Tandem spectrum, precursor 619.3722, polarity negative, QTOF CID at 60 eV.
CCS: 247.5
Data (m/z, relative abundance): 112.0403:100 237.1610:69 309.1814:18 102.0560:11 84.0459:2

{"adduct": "[2M-H]-", "formula": "C16H26N2O4", "precursor_ion": "C32H51N4O8-", "fragments": "309.1814 C16H25N2O4-; 237.1610 C13H21N2O2-; 112.0403 C5H6NO2-; 102.0560 C4H8NO2-", "smiles": "N1(C2CCC(C)CC2)CC(C(=O)N(C)CCC(=O)O)CC1=O"}
